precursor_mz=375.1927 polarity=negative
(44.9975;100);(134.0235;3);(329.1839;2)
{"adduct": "[M+HCOO]-", "candidate_formulas": "C19H26N2O3 (+0.5 ppm), C9H24F2N8O3 (+1.7 ppm), C14H29F3N2OS (-2.3 ppm), C16H27FN2O4 (-3.0 ppm); 14 CHNOPSFCl formulas within 5 ppm", "formula": "C19H26N2O3", "rdbe": "8", "class": "Organoheterocyclic compounds > Benzoxazoles > Benzoxazolones", "name": "3-(2-oxo-1,3-benzoxazol-3(2H)-yl)-N-(3,3,5-trimethylcyclohexyl)propanamide", "smiles": "o1c(=O)n(CCC(=O)NC2CC(C)CC(C)(C)C2)c2ccccc12", "instrument": "Orbitrap ID-X", "collision_energy": "stepped or merged NCE 15/20/60"}
